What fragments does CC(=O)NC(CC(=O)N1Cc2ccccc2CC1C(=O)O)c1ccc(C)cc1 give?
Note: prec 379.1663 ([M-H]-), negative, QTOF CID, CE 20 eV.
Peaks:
<5% | 200.0717 130.0659
5-30% | 175.0985 335.1753 320.1277 276.1394
>30% | 176.0717 379.1657 174.0923
